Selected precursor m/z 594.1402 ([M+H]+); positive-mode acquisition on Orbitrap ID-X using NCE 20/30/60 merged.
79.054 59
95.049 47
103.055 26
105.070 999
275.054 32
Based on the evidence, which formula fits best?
C34H27NO5S2
Major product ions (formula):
105.070 C8H9+; 95.049 C6H7O+; 79.054 C6H7+
Seeing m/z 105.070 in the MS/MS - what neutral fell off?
C26H19NO5S2
Connectivity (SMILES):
COc1ccc(C(=O)c2ccccc2-c2ccc3c(c2)S(=O)(=O)Cc2cc(C(=O)NCc4ccc(C)cc4)sc2-3)cc1
